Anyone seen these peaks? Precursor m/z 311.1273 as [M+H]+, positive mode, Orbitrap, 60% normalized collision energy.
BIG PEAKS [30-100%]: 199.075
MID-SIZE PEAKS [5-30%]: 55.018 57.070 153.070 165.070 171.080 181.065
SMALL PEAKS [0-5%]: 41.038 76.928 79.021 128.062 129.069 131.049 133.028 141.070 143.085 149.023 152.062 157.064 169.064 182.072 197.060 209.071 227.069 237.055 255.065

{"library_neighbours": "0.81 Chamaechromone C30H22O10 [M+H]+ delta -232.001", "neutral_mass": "310.1205", "formula": "C19H18O4", "fragments": "255.065 C15H11O4+; 237.055 C15H9O3+; 227.069 C14H11O3+; 133.028 C8H5O2+; 57.070 C4H9+; 55.018 C3H3O+", "diagnostic_ions": "57.070 = butyl cation", "smiles": "CCCCOc1ccc(-c2cc3ccc(O)cc3oc2=O)cc1"}
